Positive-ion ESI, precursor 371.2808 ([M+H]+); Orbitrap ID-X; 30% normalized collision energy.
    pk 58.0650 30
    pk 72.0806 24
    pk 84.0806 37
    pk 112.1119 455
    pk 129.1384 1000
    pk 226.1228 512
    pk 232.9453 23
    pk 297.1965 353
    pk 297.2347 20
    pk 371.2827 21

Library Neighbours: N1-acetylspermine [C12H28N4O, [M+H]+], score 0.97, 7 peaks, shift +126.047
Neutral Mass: 370.2733
Candidate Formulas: C22H34N4O (+0.7 ppm), C22H42S2 (+2.0 ppm), C17H34F4N4 (+4.2 ppm); 11 CHNOPSFCl formulas within 5 ppm
Formula: C22H34N4O
Fragments: 297.1965 C19H25N2O+, 226.1228 C15H16NO+, 129.1384 C7H17N2+, 112.1119 C7H14N+, 84.0806 C5H10N+
Groups: amide; primary amine; secondary amine; benzene ring
Name: Naspm
Smiles: NCCCNCCCCNCCCNC(=O)Cc1cccc2ccccc12
